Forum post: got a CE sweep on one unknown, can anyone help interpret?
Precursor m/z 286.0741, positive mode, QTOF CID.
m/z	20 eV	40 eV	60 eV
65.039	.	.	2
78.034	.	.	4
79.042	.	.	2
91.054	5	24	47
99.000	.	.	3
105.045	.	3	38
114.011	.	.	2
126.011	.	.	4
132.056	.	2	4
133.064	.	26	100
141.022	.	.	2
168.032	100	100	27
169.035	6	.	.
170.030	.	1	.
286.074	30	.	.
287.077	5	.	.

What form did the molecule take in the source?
[M+H]+
Major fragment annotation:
168.032 C7H7ClN3+, 91.054 C7H7+
Empirical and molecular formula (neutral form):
C15H12ClN3O
Write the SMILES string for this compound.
O=C(Cc1ccccc1)Nc1nc2c(Cl)cccc2[nH]1
Which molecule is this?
N-(4-chloro-1H-1,3-benzodiazol-2-yl)-2-phenylacetamide
